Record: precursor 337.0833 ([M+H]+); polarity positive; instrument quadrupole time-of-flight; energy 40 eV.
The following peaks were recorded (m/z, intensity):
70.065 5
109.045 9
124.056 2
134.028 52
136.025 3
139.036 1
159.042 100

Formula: C13H15F3N2O3S
Smiles: O=C(CN1CCCS1(=O)=O)NCc1ccc(C(F)(F)F)cc1
